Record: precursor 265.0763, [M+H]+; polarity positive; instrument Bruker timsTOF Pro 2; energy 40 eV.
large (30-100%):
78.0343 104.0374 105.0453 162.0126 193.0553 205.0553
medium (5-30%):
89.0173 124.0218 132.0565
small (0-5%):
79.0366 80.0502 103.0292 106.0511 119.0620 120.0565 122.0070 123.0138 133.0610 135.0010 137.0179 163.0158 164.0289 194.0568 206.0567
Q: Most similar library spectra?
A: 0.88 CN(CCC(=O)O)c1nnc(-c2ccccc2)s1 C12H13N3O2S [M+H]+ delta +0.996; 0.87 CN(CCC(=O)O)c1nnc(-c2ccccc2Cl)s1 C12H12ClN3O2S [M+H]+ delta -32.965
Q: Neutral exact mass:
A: 264.0681
Q: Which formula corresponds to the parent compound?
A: C11H12N4O2S
Q: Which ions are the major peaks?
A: 205.0553 C9H9N4S+, 193.0553 C8H9N4S+, 162.0126 C7H4N3S+
Q: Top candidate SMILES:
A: CN(CCC(=O)O)c1nnc(-c2ccccn2)s1
Q: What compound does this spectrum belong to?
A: 3-{methyl[5-(pyridin-2-yl)-1,3,4-thiadiazol-2-yl]amino}propanoic acid
